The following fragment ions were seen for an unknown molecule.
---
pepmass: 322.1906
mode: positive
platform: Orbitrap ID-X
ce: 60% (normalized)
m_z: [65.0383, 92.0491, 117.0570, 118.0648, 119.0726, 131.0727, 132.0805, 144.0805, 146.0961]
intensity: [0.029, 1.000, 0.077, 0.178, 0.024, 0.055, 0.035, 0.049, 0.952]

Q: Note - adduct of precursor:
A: [M+H]+
Q: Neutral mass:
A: 321.1841
Q: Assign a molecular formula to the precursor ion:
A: C20H24N3O+
Q: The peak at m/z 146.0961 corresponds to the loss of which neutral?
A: C10H12N2O
Q: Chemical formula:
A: C20H23N3O
Q: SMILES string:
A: NC1c2ccccc2CC1NC(=O)C1(c2cccnc2)CCCC1
Q: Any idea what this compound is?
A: N-[(1R,2R)-1-amino-2,3-dihydro-1H-inden-2-yl]-1-(pyridin-3-yl)cyclopentane-1-carboxamide
